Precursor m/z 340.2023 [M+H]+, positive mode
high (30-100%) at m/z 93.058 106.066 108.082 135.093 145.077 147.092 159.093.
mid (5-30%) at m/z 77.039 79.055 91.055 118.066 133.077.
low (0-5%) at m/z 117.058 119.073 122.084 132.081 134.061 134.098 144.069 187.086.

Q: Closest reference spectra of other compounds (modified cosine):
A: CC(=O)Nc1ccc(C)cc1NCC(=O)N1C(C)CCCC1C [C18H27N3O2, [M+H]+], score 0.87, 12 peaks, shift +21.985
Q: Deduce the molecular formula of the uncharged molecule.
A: C20H25N3O2
Q: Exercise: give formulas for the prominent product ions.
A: 135.093 C8H11N2+, 108.082 C7H10N+, 106.066 C7H8N+
Q: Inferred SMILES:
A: CC(=O)Nc1ccc(C)cc1NCC(=O)N(c1ccccc1)C(C)C
Q: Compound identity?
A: 2-[(2-acetamido-5-methylphenyl)amino]-N-phenyl-N-(propan-2-yl)acetamide
Q: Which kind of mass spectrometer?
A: Bruker timsTOF Pro 2
Q: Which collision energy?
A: 60 eV
Q: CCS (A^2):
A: 184.2
